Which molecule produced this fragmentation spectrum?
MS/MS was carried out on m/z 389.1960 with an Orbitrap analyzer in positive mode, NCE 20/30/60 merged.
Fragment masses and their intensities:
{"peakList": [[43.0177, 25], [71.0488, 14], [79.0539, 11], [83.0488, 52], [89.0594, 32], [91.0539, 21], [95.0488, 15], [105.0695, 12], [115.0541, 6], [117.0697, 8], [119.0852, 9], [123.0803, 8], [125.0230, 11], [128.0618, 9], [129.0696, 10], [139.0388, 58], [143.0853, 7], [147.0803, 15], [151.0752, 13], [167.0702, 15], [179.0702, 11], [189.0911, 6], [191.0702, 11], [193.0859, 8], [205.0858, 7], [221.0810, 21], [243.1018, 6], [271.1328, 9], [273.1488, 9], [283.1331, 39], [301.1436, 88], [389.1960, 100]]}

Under [M+H]+, neutral M equals 389.1960 - 1.0073 = 388.1887 Da.
With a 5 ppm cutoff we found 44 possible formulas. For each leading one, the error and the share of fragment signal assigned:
C22H28O6 +0.3 ppm, 100%
C15H28N6O4S -1.4 ppm, 100%
C16H29N4O5P +3.0 ppm, 99%
Equal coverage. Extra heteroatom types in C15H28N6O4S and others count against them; C22H28O6 stands (+0.3 ppm, RDBE 9).
Given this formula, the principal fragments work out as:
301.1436 C18H21O4+, loss of C4H8O2
283.1331 C18H19O3+, loss of C4H10O3
167.0702 C9H11O3+, loss of C13H18O3
147.0803 C10H11O+, loss of C12H18O5
139.0388 C7H7O3+, loss of C15H22O3
91.0539 C7H7+, loss of C15H22O6
89.0594 C4H9O2+, loss of C18H20O4
83.0488 C5H7O+, loss of C17H22O5
43.0177 C2H3O+, loss of C20H26O5
Compound: 7-desmethylcitreoviridin. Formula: C22H28O6. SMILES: COc1cc(=O)oc(C=CC=CC=CC=CC2(C)OC(C)C(C)(O)C2O)c1C.
Assigned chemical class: Pyrans / Pyranones and derivatives
Taxa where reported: Aspergillus terreus
